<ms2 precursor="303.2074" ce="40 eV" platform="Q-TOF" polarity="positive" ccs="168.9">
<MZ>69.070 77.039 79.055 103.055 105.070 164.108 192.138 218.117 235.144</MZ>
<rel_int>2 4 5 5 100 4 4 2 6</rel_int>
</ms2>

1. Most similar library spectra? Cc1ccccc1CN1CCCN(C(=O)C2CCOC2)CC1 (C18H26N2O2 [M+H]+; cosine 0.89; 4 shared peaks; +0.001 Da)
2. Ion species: [M+H]+
3. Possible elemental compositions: C15H27FN2O3 (-1.5 ppm), C18H26N2O2 (+2.3 ppm), C13H27ClN6 (+5.1 ppm), C13H26F4N2O (+6.6 ppm); 11 CHNOPSFCl formulas within 10 ppm
4. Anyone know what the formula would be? C18H26N2O2
5. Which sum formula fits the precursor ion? C18H27N2O2+
6. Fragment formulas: 235.144 C13H19N2O2+; 192.138 C12H18NO+; 105.070 C8H9+; 103.055 C8H7+; 79.055 C6H7+
7. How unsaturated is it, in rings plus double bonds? 7
8. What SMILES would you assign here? CC(NC(=O)N(CCc1ccccc1)C1CCOC1)C1CC1
